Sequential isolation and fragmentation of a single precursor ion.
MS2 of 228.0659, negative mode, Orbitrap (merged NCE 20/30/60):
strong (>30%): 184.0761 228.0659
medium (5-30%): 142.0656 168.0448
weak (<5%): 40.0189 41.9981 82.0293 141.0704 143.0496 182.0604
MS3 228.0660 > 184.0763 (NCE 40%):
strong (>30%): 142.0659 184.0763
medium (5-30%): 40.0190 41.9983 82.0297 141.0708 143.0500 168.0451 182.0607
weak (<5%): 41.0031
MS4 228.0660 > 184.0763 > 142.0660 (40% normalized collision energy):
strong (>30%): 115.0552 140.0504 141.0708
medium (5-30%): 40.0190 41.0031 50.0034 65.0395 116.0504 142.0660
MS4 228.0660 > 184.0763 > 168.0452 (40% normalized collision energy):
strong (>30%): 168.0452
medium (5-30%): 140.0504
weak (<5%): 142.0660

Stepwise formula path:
C13H10NO3- -(CO2)-> C12H10NO- -(C2H2O)-> C10H8N-
C13H10NO3- -(CO2)-> C12H10NO- -(CH4)-> C11H6NO-
Question: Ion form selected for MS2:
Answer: [M-H]-
Question: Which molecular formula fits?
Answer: C13H11NO3
Question: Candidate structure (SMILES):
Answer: Cc1[nH]c(=O)c(C(=O)O)cc1-c1ccccc1
